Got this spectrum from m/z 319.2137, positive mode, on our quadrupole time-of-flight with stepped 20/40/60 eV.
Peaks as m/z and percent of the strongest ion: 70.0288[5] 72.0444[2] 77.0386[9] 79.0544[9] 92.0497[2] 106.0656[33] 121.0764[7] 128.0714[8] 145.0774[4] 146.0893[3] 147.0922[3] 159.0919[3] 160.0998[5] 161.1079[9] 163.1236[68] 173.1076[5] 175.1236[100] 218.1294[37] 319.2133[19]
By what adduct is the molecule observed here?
[M+H]+
How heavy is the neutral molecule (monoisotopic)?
318.2056
Formula:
C17H26N4O2
RDB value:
7
Structure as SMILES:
c1cc(C)nc(N2CCCC2)c1CNC(=O)N1CCOCC1C
